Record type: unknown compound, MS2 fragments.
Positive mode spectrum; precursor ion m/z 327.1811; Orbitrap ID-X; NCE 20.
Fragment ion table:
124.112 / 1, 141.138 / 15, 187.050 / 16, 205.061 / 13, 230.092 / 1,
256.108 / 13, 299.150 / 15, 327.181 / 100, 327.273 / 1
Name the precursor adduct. [M+H]+
Molecular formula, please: C18H22N4O2
Top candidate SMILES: Cc1ccc2c(=O)c(C(=O)N3CCC(N4CCCC4)C3)c[nH]c2n1
